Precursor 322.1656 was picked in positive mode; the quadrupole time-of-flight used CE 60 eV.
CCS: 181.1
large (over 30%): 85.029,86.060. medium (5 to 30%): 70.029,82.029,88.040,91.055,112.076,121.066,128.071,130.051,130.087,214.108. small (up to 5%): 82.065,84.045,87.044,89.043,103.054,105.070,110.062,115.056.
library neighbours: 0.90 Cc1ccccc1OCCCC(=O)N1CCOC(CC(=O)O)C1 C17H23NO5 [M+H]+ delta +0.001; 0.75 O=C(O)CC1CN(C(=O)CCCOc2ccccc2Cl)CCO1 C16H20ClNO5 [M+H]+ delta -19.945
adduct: [M+H]+
formula: C17H23NO5
precursor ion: C17H24NO5+
smiles: c1(OCCCC(=O)N2CCOC(CC(=O)O)C2)cccc(C)c1
